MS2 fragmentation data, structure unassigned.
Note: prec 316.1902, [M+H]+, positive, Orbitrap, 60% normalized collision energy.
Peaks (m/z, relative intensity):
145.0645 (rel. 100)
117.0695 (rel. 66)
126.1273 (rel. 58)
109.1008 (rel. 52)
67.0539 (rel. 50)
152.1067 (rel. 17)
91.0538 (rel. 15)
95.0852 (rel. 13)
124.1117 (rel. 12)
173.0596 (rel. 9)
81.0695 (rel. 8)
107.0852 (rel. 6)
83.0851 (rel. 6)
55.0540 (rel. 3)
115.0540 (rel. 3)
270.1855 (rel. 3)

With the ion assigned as [M+H]+, the free molecule has mass 316.1902 - 1.0073 = 315.1829.
Within 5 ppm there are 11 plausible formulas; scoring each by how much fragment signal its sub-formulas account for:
C13H26N5O2P +1.6 ppm, 73%
C19H25NO3 -1.7 ppm, 100%
C12H25N7OS -3.8 ppm, 75%
The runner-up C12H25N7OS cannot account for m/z 270.1855, which C19H25NO3 explains as C18H24NO+.
best_formula=C19H25NO3 ppm_error=-1.7 rdbe=8
Explaining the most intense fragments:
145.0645 C10H9O+, loss of C9H17NO2
126.1273 C8H16N+, loss of C11H10O3
117.0695 C9H9+, loss of C10H17NO3
109.1008 C8H13+, loss of C11H13NO3
67.0539 C5H7+, loss of C14H19NO3
Which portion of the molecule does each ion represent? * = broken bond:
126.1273 *N1CC2CCCCC2C1
117.0695 *CC(*)Cc1ccccc1
109.1008 *CC1CCCCC1C*
Chemical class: Phenylpropanoic acids
The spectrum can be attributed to Mitiglinide, C19H25NO3, O=C(O)C(CC(=O)N1CC2CCCCC2C1)Cc1ccccc1.
